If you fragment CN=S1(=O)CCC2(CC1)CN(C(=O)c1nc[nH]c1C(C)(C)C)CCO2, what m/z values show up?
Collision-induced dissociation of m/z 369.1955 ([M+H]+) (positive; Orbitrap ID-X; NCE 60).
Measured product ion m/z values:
248.1765 4 C14H22N3O+
234.1970 7 C14H24N3+
194.1289 4 C10H16N3O+
177.1388 5
169.0972 100
154.0737 3
151.0866 25 C8H11N2O+
150.1025 3 C8H12N3+
150.0786 4 C8H10N2O+
136.0630 6 C7H8N2O+
108.0680 4 C6H8N2+
95.0238 3 C4H3N2O+
